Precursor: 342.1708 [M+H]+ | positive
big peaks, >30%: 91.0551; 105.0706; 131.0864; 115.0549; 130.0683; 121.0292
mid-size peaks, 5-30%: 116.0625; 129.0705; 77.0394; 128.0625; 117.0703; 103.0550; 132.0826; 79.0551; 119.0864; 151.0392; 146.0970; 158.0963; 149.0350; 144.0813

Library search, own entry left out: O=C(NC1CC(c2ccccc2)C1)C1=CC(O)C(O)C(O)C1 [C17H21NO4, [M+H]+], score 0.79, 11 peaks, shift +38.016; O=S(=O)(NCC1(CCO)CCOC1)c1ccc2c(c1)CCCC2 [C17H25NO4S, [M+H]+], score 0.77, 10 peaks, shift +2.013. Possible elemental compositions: C20H23NO4 (+2.4 ppm), C18H28FNS2 (-3.5 ppm), C10H21F6N5O (-4.4 ppm), C18H20FN5O (-4.9 ppm); 40 CHNOPSFCl formulas within 10 ppm. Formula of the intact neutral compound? C20H23NO4. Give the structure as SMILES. CC1c2ccccc2CCN1CC(O)COc1ccc(C(=O)O)cc1. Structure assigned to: 4-[2-hydroxy-3-(1-methyl-1,2,3,4-tetrahydroisoquinolin-2-yl)propoxy]benzoic acid. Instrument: Bruker timsTOF Pro 2. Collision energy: 60 eV. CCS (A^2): 187.0.
